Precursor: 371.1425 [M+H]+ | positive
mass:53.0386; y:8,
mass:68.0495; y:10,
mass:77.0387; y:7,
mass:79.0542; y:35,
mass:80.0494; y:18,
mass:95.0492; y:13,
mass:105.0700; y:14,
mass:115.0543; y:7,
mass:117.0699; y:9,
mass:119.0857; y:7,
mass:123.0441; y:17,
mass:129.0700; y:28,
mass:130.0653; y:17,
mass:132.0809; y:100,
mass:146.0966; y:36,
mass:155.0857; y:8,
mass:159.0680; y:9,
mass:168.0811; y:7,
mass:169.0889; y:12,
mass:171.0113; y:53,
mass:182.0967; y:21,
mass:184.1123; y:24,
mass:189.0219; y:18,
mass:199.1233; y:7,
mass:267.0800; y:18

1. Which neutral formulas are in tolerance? C20H22N2O3S (+0.3 ppm), C14H28Cl2N4OS (-2.3 ppm), C9H22ClF3N6O4 (+2.5 ppm), C25H19FO2 (-4.6 ppm); 54 CHNOPSFCl formulas within 5 ppm
2. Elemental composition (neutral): C20H22N2O3S
3. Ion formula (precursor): C20H23N2O3S+
4. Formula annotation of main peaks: 267.0800 C12H15N2O3S+, 184.1123 C13H14N+, 182.0967 C13H12N+, 171.0113 C7H7O3S+, 146.0966 C10H12N+, 132.0809 C9H10N+, 129.0700 C10H9+, 79.0542 C6H7+
5. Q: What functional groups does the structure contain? methoxy, tertiary amine, sulfonamide, benzene ring, alkyne
6. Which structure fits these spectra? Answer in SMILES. COc1ccccc1S(=O)(=O)NCC#CCN1CCc2ccccc2C1
7. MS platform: Orbitrap ID-X
8. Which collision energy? NCE 45%
